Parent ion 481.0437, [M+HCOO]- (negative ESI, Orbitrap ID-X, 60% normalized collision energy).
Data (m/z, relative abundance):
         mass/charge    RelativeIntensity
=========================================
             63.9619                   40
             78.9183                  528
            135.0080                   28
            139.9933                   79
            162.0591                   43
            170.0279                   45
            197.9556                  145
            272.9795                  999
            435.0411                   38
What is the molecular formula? C19H21BrN2O3S. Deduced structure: CN(C1CCCC1)S(=O)(=O)c1ccc(C(=O)Nc2cccc(Br)c2)cc1.
